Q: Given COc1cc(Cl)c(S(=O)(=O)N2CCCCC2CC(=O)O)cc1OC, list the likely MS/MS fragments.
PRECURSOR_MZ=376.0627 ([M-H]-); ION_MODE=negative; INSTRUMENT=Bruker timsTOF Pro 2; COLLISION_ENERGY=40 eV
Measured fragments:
155.9971 [47] / 170.0139 [26] / 171.0088 [16] / 171.9930 [27] / 219.9598 [46] / 238.0640 [21] / 247.9801 [92] / 332.0739 [100]
Ion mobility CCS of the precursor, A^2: 177.3
